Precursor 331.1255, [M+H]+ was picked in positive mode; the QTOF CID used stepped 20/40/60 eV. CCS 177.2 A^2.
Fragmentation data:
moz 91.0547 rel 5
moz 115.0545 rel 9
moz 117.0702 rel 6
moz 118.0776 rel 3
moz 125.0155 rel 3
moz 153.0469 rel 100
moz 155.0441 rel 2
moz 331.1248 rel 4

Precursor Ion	C15H24ClN2O2S+
Diagnostic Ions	125.0155 = chlorobenzyl; 91.0547 = benzyl/tropylium
Formula	C15H23ClN2O2S
Groups	tertiary amine; sulfonamide; benzene ring; pyrrolidine; aryl chloride
Smiles	O=S(=O)(NCC)C1CCN(Cc2c(C)cc(Cl)cc2C)C1
Name	1-[(4-chloro-2,6-dimethylphenyl)methyl]-N-ethylpyrrolidine-3-sulfonamide
